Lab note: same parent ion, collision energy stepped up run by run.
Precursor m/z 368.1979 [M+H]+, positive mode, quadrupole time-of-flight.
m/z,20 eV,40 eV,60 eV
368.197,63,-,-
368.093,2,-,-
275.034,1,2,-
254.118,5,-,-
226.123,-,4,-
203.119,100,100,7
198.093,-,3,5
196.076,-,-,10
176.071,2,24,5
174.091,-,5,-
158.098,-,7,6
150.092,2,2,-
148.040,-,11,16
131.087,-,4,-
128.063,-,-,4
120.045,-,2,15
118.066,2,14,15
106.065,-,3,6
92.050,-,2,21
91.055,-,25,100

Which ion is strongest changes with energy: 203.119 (C12H15N2O+) at the low end, 91.055 (C7H7+) at the high end.
1. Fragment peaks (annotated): 203.119 C12H15N2O+; 196.076 C13H10NO+; 176.071 C10H10NO2+; 148.040 C8H6NO2+; 120.045 C7H6NO+; 118.066 C8H8N+; 92.050 C6H6N+; 91.055 C7H7+
2. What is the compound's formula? C21H25N3O3
3. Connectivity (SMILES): CCOc1ccccc1NC(=O)C(c1ccccc1)N1CC(C)(C(N)=O)C1
